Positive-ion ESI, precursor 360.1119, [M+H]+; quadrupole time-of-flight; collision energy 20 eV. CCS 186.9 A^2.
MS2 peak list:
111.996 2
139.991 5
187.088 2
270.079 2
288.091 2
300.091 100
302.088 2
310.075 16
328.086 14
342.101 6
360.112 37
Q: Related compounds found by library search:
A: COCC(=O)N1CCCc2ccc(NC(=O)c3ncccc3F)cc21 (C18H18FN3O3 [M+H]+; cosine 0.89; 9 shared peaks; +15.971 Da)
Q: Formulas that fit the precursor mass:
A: C10H18N9O2PS (+1.2 ppm), C17H23Cl2NO3 (-2.4 ppm), C18H18ClN3O3 (+2.7 ppm), C19H13N5O3 (+7.8 ppm); 92 CHNOPSFCl formulas within 10 ppm
Q: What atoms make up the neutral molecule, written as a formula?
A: C18H18ClN3O3
Q: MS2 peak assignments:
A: 342.101 C18H17ClN3O2+; 328.086 C17H15ClN3O2+; 310.075 C17H13ClN3O+; 300.091 C16H15ClN3O+; 139.991 C6H3ClNO+
Q: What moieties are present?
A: amide; methoxy; benzene ring; pyridine; aryl chloride
Q: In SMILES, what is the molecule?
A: COCC(=O)N1CCCc2ccc(NC(=O)c3cc(Cl)ccn3)cc21
